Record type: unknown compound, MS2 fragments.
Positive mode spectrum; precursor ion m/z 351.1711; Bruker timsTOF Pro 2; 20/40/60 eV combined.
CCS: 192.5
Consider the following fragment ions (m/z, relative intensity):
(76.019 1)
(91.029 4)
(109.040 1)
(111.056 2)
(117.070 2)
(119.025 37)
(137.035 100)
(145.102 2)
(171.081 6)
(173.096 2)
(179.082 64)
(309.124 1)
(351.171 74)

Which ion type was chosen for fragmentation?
[M+H]+
Assigned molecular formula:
C21H22N2O3
Assigned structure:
CCCn1cc(NC(=O)Cc2coc3cc4c(cc23)CCC4)ccc1=O
